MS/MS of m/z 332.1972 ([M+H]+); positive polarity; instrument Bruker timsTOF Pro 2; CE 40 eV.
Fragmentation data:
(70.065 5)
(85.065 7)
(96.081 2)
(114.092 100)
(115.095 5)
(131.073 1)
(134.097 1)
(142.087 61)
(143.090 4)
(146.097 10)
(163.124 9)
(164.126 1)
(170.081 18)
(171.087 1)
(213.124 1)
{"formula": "C18H25N3O3", "smiles": "CN1CCN(C(=O)CN2CCCCC(O)C2=O)Cc2ccccc21"}
